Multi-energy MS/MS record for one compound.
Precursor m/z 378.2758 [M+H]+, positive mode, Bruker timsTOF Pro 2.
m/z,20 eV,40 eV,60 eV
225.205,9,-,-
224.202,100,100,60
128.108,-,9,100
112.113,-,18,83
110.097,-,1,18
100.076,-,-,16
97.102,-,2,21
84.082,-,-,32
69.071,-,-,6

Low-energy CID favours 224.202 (C14H26NO+), whereas high-energy CID favours 128.108 (C7H14NO+).
Q: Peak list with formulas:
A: 224.202 C14H26NO+; 128.108 C7H14NO+; 112.113 C7H14N+; 110.097 C7H12N+; 100.076 C5H10NO+; 97.102 C7H13+; 84.082 C5H10N+
Q: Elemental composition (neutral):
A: C21H35N3O3
Q: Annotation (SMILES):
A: C1CCCCCC1OCCN1CCCCC1c1nnc(C2CCOCC2)o1
